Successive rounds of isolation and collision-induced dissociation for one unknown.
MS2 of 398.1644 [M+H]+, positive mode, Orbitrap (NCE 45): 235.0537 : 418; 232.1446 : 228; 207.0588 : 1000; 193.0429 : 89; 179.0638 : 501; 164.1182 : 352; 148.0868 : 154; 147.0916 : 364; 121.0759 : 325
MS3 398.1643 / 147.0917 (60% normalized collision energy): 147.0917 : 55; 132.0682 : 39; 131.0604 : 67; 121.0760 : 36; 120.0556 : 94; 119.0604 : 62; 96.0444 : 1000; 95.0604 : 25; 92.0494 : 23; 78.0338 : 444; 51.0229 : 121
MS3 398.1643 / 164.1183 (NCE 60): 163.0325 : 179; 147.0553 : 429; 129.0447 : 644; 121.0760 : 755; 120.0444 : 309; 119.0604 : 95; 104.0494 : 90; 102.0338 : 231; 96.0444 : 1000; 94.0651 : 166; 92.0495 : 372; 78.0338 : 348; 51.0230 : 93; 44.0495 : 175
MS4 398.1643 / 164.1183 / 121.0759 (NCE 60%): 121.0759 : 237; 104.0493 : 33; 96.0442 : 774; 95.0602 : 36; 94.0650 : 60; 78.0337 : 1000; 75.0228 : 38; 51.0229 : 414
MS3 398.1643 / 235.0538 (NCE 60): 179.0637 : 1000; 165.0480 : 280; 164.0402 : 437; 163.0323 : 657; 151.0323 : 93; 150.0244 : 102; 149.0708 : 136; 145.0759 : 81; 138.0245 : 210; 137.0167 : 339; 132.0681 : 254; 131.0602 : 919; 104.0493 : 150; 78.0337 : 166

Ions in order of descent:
C20H24N5O2S+, minus C11H13N3O2S gives C9H11N2+
C20H24N5O2S+, minus C11H10N2O2S gives C9H14N3+, minus C2H5N gives C7H9N2+
C20H24N5O2S+, minus C9H13N3 gives C11H11N2O2S+
What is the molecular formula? C20H23N5O2S. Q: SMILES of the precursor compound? c1cccc(N2CCN(C(=O)CCCN3C(=O)CSc4ncccc43)CC2)n1. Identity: 1-{4-OXO-4-[4-(PYRIDIN-2-YL)PIPERAZIN-1-YL]BUTYL}-1H,2H,3H-PYRIDO[2,3-B][1,4]THIAZIN-2-ONE.
